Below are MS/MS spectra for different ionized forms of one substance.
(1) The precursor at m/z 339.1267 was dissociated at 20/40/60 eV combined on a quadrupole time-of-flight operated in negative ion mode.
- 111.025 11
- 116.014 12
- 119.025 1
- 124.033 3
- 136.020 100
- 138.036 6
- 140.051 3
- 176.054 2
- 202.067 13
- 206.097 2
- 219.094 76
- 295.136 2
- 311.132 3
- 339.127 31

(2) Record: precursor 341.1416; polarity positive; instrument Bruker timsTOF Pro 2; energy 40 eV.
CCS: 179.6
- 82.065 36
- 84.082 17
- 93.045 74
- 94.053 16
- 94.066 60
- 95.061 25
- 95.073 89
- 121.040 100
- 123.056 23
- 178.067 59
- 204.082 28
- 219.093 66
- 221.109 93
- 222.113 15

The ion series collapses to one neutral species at 340.1340 from 339.1267 as [M-H]-; 340.1343 from 341.1416 as [M+H]+.
{"formula": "C18H17FN4O2", "fragments": "from the [M-H]- precursor, 219.094 C12H12FN2O-, 140.051 C10H6N-, 138.036 C7H5FNO-, 136.020 C7H3FNO-, 116.014 C7H2NO-", "smiles": "O=C(Cc1cncnc1)N1CCC(c2noc3cc(F)ccc23)CC1"}
